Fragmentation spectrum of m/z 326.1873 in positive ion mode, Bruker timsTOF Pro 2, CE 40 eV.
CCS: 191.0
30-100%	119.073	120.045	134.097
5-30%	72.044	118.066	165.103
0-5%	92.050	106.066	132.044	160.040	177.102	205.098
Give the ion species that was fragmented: [M+H]+. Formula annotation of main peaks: 165.103 C9H13N2O+; 134.097 C9H12N+; 120.045 C7H6NO+; 119.073 C8H9N+; 72.044 C3H6NO+. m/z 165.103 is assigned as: C9H13N2O+. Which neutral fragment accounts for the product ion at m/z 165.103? C10H11NO. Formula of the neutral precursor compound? C19H23N3O2. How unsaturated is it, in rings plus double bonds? 10. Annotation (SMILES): O=C(CNc1ccccc1CC)Nc1ccc(C(=O)N(C)C)cc1.
